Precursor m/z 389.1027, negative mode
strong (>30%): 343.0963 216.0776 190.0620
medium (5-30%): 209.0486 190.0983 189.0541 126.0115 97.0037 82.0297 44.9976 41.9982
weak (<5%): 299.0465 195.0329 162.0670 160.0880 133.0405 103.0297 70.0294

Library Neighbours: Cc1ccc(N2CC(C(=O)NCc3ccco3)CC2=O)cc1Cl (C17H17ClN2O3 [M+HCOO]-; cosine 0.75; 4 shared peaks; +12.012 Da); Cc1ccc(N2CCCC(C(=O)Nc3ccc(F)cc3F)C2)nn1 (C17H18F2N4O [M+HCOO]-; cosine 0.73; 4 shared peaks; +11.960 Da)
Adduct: [M+HCOO]-
Neutral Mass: 344.1040
Formula: C17H17ClN4O2
Fragments: 343.0963 C17H16ClN4O2-; 216.0776 C11H10N3O2-; 209.0486 C10H10ClN2O-; 190.0983 C10H12N3O-; 190.0620 C9H8N3O2-; 126.0115 C6H5ClN-; 82.0297 C4H4NO-; 41.9982 CNO-
Neutral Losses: CH2O2 (formic acid from the adduct) to 343.0963
Diagnostic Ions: 41.9982 = cyanate
Groups: amide; urea; benzene ring; pyridine; aryl chloride
Smiles: O=C(CN1CCN(c2cccc(Cl)c2)C1=O)NCc1cccnc1
Instrument: Orbitrap ID-X, MSn scans merged into one pseudo-MS2
Collision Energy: merged NCE 15/20/40/60
